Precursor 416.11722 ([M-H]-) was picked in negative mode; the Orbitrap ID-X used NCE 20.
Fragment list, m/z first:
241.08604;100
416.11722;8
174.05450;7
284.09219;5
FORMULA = C21H23NO6S
PRECURSOR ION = C21H22NO6S-
FRAGMENTS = 284.09219 C16H14NO4-; 241.08604 C15H13O3-
SMILES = Cc1coc2c1c(C)cc1oc(=O)c(CC(=O)NC3(C)CCS(=O)(=O)C3)c(C)c12
